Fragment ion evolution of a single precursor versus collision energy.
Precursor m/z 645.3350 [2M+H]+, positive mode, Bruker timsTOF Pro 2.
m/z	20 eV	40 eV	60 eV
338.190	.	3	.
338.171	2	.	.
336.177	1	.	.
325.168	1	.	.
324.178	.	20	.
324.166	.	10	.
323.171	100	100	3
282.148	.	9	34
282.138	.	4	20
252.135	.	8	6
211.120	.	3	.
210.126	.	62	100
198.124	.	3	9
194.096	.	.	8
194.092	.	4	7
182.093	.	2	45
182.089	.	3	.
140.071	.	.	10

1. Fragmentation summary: 323.171 C15H23N4O4+; 182.093 C8H12N3O2+; 140.071 C7H10NO2+
2. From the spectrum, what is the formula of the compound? C15H22N4O4
3. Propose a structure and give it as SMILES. CC(=O)N1CC(C(=O)N2CCOC(c3noc(C(C)C)n3)C2)C1
4. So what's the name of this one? 1-(3-{2-[5-(propan-2-yl)-1,2,4-oxadiazol-3-yl]morpholine-4-carbonyl}azetidin-1-yl)ethan-1-one
